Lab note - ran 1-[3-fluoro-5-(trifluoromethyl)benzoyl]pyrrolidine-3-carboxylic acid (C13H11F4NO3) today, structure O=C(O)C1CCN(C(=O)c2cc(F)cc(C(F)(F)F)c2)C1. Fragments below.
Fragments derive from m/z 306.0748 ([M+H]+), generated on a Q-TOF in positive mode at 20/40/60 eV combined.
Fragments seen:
strong (>30%): 163.0172 191.0125 306.0756
medium (5-30%): 288.0651
weak (<5%): 98.0606 113.0201 143.0107
Ion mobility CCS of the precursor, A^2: 162.8
